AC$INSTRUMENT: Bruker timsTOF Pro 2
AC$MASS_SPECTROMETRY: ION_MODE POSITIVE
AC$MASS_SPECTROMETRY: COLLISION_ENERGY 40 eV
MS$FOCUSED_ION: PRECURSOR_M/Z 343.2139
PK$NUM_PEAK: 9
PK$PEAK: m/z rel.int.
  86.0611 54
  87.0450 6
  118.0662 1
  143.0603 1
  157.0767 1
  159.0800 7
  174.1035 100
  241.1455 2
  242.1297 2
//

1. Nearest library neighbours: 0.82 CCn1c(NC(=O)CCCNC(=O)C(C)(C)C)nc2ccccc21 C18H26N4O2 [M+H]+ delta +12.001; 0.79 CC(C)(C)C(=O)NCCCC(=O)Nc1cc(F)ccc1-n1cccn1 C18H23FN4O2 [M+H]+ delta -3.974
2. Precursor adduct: [M+H]+
3. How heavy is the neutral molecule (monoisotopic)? 342.2056
4. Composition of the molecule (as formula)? C19H26N4O2
5. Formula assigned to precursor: C19H27N4O2+
6. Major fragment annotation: 174.1035 C10H12N3+; 86.0611 C4H8NO+
7. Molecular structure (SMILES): CN(C(=O)CCCNC(=O)C(C)(C)C)c1cc(-c2ccccc2)[nH]n1
